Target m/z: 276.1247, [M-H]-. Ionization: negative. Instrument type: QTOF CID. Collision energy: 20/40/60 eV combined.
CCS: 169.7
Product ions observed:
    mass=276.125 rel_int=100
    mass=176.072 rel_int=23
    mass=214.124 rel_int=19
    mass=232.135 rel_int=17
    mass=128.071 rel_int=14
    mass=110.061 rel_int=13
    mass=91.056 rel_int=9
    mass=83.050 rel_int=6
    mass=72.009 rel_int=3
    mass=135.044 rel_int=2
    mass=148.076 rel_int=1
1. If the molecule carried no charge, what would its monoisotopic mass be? 277.1314
2. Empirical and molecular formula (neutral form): C15H19NO4
3. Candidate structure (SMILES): CC1CCC(C(=O)NCCc2ccc(C(=O)O)cc2)O1
